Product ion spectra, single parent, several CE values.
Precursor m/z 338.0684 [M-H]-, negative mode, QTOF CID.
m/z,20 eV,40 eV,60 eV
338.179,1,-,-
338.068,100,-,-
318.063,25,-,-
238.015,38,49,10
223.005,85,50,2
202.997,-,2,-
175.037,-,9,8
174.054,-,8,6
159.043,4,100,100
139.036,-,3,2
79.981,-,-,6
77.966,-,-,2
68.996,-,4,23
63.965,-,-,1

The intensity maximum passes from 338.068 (C13H15F3NO4S-) at low energy to 159.043 (C8H6F3-) at high energy.
Question: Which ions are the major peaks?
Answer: 318.063 C13H14F2NO4S-; 238.015 C8H7F3NO2S-; 223.005 C8H6F3O2S-; 159.043 C8H6F3-; 68.996 CF3-
Question: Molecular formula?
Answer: C13H16F3NO4S
Question: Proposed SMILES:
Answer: CC(C)C(NS(=O)(=O)c1ccc(CC(F)(F)F)cc1)C(=O)O
